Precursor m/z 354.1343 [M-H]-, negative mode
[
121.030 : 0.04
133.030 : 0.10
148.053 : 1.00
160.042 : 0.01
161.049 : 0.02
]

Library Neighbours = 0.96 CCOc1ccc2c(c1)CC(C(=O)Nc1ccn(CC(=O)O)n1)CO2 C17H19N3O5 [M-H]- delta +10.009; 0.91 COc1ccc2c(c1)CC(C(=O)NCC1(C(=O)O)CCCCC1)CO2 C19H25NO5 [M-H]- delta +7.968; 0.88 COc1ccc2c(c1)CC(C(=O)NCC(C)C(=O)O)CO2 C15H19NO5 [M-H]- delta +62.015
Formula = C20H21NO5
Groups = carboxylic acid, amide, methoxy, benzene ring
Smiles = C1(C(=O)NCC(C(=O)O)c2ccccc2)COc2ccc(OC)cc2C1
Name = 3-[(6-methoxy-3,4-dihydro-2H-1-benzopyran-3-yl)formamido]-2-phenylpropanoic acid
Instrument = Bruker timsTOF Pro 2
Collision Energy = 60 eV
Ccs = 198.1
